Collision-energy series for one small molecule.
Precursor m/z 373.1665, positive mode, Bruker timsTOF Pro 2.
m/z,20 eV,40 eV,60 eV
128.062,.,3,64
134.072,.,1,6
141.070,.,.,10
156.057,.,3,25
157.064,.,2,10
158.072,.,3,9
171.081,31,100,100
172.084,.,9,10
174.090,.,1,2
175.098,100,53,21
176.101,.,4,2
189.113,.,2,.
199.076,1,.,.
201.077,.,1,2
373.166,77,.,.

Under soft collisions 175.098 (C9H11N4+) leads; under hard collisions 171.081 (C12H11O+) leads.
Ionization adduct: [M+H]+
From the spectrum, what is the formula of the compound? C22H20N4O2
Give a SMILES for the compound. COc1ccc2cccc(CC(=O)Nc3cccc(-c4n[nH]c(C)n4)c3)c2c1
